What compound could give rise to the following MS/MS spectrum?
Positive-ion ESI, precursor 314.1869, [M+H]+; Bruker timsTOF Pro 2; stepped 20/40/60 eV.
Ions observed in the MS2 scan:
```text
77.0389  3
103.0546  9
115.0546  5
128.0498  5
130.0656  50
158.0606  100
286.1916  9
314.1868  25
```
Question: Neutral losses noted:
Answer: CO (carbon monoxide) to 286.1916
Question: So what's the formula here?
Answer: C18H23N3O2
Question: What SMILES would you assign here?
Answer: O=C1NCCN(Cc2cc3ccccc3[nH]c2=O)C1(C)CCC
